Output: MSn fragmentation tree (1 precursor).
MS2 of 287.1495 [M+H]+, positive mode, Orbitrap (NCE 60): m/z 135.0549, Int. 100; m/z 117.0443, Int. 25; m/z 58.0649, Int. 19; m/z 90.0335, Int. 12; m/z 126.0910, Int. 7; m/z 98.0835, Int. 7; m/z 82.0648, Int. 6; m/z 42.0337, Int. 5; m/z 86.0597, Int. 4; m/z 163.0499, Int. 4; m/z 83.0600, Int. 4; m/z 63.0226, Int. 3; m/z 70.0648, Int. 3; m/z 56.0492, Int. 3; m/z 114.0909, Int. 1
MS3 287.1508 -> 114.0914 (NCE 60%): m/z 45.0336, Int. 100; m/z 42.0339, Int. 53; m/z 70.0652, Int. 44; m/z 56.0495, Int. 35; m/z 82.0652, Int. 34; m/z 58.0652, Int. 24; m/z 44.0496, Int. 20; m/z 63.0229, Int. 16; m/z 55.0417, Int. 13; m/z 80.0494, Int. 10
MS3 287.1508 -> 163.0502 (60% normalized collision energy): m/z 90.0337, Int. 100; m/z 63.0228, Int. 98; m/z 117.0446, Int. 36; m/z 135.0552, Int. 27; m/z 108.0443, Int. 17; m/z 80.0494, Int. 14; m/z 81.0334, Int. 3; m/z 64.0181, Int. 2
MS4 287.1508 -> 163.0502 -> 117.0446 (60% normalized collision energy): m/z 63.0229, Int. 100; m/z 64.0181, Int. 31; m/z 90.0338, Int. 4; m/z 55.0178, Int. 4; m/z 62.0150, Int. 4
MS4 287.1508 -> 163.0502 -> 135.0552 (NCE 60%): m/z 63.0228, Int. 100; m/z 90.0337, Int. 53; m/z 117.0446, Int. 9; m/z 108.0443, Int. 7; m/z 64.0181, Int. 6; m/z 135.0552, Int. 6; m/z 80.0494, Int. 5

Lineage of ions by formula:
C15H19N4O2+ -(C9H7N3O)-> C6H12NO+
Molecular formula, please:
C15H18N4O2
Candidate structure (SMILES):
C(#N)c1ccc(C(=O)N2CC3OCCN(C)C3C2)nc1C
